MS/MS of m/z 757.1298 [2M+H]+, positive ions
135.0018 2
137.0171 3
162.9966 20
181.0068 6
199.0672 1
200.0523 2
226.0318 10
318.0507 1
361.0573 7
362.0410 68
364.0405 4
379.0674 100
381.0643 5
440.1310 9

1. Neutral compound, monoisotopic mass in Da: 378.0598
2. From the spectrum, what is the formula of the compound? C16H12F2N4O3S
3. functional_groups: amide; benzene ring; pyridine; thiazole
4. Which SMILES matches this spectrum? NC(=O)c1ccc(OCC(F)F)c(NC(=O)c2nc3cccnc3s2)c1
5. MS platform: Bruker timsTOF Pro 2
6. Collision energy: 20/40/60 eV combined
7. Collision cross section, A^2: 245.9
